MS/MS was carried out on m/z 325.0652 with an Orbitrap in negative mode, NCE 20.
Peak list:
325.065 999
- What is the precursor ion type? [M-H]-
- Calc. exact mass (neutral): 326.0725
- Possible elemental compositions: C17H14N2O3S (-0.1 ppm), C20H10F4 (+1.9 ppm), C25H10O (-2.1 ppm), C13H17ClF2O5 (-2.4 ppm), C19H15ClO3 (+4.6 ppm); 41 CHNOPSFCl formulas within 5 ppm
- Formula: C17H14N2O3S
